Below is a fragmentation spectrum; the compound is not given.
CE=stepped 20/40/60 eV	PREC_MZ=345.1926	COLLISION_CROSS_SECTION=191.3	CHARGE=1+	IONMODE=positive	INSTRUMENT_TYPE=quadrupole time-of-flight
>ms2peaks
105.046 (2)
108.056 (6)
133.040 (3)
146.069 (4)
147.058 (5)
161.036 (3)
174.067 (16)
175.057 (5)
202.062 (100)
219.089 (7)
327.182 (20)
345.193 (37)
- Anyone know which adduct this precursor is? [M+H]+
- Proposed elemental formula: C18H24N4O3
- What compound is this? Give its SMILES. C1CCC(CCNC(=O)c2ccc(=O)n(-c3cnn(C)c3)c2)C(O)C1
